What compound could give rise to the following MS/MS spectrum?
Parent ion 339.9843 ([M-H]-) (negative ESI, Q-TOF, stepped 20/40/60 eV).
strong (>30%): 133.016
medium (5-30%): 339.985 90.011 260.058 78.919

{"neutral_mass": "340.9912", "precursor_ion": "C14H7BrN5O-", "fragments": "260.058 C14H6N5O-, 133.016 C5HN4O-, 90.011 C4N3-, 78.919 Br-", "neutral_losses": "BrH (hydrogen bromide) to 260.058", "diagnostic_ions": "78.919 = bromide", "formula": "C14H8BrN5O", "rdbe": "13", "groups": "amide; nitrile; benzene ring; pyridine; pyrazole; aryl bromide", "smiles": "N#Cc1cn[nH]c1NC(=O)c1nc2ccccc2cc1Br"}
